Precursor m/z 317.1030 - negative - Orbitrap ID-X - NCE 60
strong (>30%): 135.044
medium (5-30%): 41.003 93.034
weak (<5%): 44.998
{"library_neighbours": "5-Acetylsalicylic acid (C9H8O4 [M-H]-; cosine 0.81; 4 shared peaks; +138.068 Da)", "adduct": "[M+HCOO]-", "formula": "C16H16O4", "rdbe": "9", "class": "Linear 1,3-diarylpropanoids", "smiles": "COc1cc(O)ccc1CCC(=O)c1ccc(O)cc1", "name": "Loureirin C", "main_genus": "Dracaena"}
